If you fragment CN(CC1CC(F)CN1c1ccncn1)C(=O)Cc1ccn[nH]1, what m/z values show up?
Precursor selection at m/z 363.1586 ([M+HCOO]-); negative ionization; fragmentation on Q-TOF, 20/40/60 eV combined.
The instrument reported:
(81.0442, 5) C4H5N2-
(81.0484, 4)
(94.0414, 36) C4H4N3-
(94.0465, 5)
(107.0240, 9) C5H3N2O-
(107.0282, 12)
(138.0672, 50) C6H8N3O-
(202.0965, 15)
(297.1473, 100) C15H17N6O-
(317.1520, 41) C15H18FN6O-
(317.1616, 6)
